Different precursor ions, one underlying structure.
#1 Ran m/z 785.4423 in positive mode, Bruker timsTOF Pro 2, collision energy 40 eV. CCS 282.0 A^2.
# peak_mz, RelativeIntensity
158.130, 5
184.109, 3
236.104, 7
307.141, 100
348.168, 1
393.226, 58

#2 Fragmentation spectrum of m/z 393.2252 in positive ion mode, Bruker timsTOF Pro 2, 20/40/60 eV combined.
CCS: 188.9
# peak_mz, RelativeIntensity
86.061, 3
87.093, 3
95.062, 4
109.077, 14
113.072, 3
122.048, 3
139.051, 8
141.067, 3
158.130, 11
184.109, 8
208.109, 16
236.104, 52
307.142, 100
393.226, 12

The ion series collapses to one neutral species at 392.2175 from 785.4423 as [2M+H]+; 392.2179 from 393.2252 as [M+H]+.
- Best-fit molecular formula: C18H28N6O4
- Which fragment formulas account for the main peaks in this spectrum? from the [M+H]+ precursor, 307.142 C14H19N4O4+; 236.104 C11H14N3O3+; 208.109 C10H14N3O2+; 158.130 C7H16N3O+; 109.077 C6H9N2+
- Inferred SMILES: CCN1C(=O)COC(C(=O)N(C)CC(=O)N2CCNCC2)C1c1cnn(C)c1
